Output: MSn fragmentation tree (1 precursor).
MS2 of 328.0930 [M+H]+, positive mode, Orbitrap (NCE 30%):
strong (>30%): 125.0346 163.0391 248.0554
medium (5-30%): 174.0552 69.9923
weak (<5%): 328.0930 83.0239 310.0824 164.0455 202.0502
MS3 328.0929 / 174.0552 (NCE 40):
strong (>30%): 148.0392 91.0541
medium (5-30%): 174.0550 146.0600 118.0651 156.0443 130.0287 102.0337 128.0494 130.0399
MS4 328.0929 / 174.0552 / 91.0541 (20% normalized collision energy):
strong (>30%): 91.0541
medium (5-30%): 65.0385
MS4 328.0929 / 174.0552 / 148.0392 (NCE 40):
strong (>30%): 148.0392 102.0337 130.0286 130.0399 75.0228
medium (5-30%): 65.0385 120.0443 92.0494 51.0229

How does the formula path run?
C16H14N3O5+, minus C6H6N2O3 gives C10H8NO2+, minus C3HNO2 gives C7H7+
C16H14N3O5+, minus C6H6N2O3 gives C10H8NO2+, minus C2H2 gives C8H6NO2+
{"formula": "C16H13N3O5", "smiles": "n1oc(C)cc1NC(=O)c1cc(-c2ccc3c(c2)OCCO3)on1"}
